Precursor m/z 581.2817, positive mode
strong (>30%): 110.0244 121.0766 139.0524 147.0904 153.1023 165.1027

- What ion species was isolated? [2M+H]+
- Molecular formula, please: C14H18N4O3
- Assign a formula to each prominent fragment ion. 165.1027 C9H13N2O+, 153.1023 C8H13N2O+, 121.0766 C7H9N2+
- Resolved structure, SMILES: Cc1ocnc1C(=O)NCC1CCCOC1c1cn[nH]c1
- Instrument: Bruker timsTOF Pro 2
- CE: 60 eV
- CCS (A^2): 244.3
